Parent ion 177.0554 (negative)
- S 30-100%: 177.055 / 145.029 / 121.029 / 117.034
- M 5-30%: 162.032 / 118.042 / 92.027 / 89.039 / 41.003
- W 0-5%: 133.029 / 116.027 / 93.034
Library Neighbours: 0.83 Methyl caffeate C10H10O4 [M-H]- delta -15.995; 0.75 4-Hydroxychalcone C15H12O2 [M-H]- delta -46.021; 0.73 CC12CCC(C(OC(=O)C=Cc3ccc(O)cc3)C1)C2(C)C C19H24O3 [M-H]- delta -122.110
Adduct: [M-H]-
Formula: C10H10O3
Neutral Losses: CH3 (a methyl radical) to 162.032; CH4O (methanol) to 145.029
Np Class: Shikimates and Phenylpropanoids > Phenylpropanoids (C6-C3) > Cinnamic acids and derivatives
Smiles: Oc1ccc(C=CC(=O)OC)cc1
Name: Methyl 4-hydroxycinnamate
Reported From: Plumeria obtusa, Phellodendron chinense, Phellodendron amurense, Hornstedtia reticulata and others
Instrument: Orbitrap ID-X, MSn scans merged into one pseudo-MS2
Collision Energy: stepped or merged NCE 20/30/40/60
